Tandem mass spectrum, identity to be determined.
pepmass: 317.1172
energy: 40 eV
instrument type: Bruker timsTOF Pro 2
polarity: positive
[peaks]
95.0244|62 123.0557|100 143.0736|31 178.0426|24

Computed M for [M+H]+: 317.1172 - 1.0073 = 316.1099
Formula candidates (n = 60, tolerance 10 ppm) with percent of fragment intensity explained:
C11H14F2N6O3 +1.2 ppm, 100%
C14H16N6OS -2.2 ppm, 100%
C16H17ClN4O +2.6 ppm, 100%
C15H17N4O2P +3.2 ppm, 100%
C14H13FN6O2 +4.8 ppm, 100%
Coverage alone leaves C16H17ClN4O and C11H14F2N6O3 tied. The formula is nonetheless C16H17ClN4O (+2.6 ppm, RDBE 10).
Fragments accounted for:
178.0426 C10H9ClN+, loss of C6H9N3O
143.0736 C10H9N+, loss of C6H9ClN3O
123.0557 C6H7N2O+, loss of C10H11ClN2
95.0244 C4H3N2O+, loss of C12H15ClN2
Fragmentation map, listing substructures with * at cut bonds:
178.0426 *CCc1c[nH]c2ccc(Cl)cc12
143.0736 *CCc1c[nH]c2ccc(*)cc12
123.0557 *C(=O)c1cnn(CC)c1
95.0244 *C(=O)c1cnn(*)c1
It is N-[2-(5-chloro-1H-indol-3-yl)ethyl]-1-ethyl-1H-pyrazole-4-carboxamide, C16H17ClN4O; SMILES string CCn1cc(C(=O)NCCc2c[nH]c3ccc(Cl)cc23)cn1.
